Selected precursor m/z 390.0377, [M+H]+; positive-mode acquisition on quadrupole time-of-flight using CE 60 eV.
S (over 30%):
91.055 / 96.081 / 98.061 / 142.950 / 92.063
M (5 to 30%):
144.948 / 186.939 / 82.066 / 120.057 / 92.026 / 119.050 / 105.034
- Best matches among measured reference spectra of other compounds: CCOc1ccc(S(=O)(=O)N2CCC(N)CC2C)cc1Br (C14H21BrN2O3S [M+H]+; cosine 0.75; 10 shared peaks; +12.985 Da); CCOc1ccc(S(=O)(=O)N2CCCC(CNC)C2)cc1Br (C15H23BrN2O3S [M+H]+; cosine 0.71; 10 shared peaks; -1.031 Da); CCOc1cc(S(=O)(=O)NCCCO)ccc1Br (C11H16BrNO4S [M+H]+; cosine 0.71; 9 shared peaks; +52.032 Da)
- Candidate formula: C15H20BrNO4S
- Parent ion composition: C15H21BrNO4S+
- Which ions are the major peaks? 98.061 C5H8NO+; 96.081 C6H10N+; 91.055 C7H7+
- Putative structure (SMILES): c1c(S(=O)(=O)N2CCOC3(CCC3)C2)ccc(OCC)c1Br
